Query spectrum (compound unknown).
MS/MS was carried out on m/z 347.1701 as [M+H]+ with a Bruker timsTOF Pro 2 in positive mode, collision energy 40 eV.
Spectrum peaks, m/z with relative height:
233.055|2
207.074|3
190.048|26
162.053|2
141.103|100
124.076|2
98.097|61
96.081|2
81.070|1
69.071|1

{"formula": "C15H21F3N4O2", "rdbe": "6", "smiles": "O=C(NCc1ccc(OCC(F)(F)F)nc1)NCC1CCNCC1"}
